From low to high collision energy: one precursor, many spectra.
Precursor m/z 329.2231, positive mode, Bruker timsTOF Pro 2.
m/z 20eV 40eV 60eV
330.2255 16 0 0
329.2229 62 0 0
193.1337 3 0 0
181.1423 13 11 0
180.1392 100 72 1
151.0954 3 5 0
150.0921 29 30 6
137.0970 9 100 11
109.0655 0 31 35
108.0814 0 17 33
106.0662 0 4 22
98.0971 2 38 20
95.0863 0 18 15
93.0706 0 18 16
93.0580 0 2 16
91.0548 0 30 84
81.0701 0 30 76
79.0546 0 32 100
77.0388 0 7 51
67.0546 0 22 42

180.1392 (C11H18NO+) is most intense at low collision energy but is overtaken by 79.0546 (C6H7+) at high collision energy.
By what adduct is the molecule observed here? [M+H]+
Major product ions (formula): 180.1392 C11H18NO+; 150.0921 C9H12NO+; 137.0970 C9H13O+; 109.0655 C7H9O+; 108.0814 C7H10N+; 106.0662 C7H8N+; 98.0971 C6H12N+; 95.0863 C7H11+
So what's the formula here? C20H28N2O2
Tentative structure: c1cccc(N(C)C(=O)CC(C)NC2C3CCOC3C23CCC3)c1
Assigned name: N-methyl-3-({4-oxaspiro[bicyclo[3.2.0]heptane-6,1'-cyclobutan]-7-yl}amino)-N-phenylbutanamide
